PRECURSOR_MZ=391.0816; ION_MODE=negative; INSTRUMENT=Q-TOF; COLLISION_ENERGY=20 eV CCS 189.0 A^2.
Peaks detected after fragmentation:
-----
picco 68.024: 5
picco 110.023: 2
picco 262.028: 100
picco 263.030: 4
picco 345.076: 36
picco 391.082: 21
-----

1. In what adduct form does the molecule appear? [M+HCOO]-
2. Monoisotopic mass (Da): 346.0833
3. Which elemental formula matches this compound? C16H15ClN4O3
4. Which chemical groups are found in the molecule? amide; alcohol; benzene ring; pyrrolidine; furan; aryl chloride
5. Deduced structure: O=C(c1cc2cc(Cl)ccc2o1)N1CCC(O)(Cn2ccnn2)C1
6. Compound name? 1-(5-chloro-1-benzofuran-2-carbonyl)-3-[(1H-1,2,3-triazol-1-yl)methyl]pyrrolidin-3-ol
